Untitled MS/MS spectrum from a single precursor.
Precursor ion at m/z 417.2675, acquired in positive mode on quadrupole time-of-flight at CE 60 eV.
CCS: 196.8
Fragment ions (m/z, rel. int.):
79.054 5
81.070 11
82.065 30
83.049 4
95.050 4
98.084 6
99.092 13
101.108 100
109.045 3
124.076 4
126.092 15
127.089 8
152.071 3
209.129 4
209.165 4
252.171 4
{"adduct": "[M+H]+", "precursor_ion": "C23H34FN4O2+", "fragments": "126.092 C7H12NO+; 101.108 C5H13N2+; 99.092 C5H11N2+; 82.065 C5H8N+; 81.070 C6H9+", "diagnostic_ions": "109.045 = fluorobenzyl", "formula": "C23H33FN4O2", "rdbe": "9", "groups": "amide, tertiary amine, urea, benzene ring, piperidine, piperazine, aryl fluoride", "smiles": "CN1CCN(C(=O)CC2CCN(C(=O)NC3CC(c4cccc(F)c4)C3)CC2)CC1", "name": "4-[2-(4-methylpiperazin-1-yl)-2-oxoethyl]-N-[(1r,3r)-3-(3-fluorophenyl)cyclobutyl]piperidine-1-carboxamide"}
